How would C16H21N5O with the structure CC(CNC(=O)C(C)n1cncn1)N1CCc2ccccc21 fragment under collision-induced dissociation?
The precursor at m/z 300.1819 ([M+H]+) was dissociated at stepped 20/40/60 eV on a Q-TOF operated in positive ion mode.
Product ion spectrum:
<pre>
69.045 = 2
84.081 = 17
96.056 = 25
110.072 = 3
112.076 = 3
118.066 = 3
119.073 = 2
120.081 = 4
124.051 = 3
160.112 = 2
163.099 = 5
181.109 = 100
300.182 = 26
</pre>
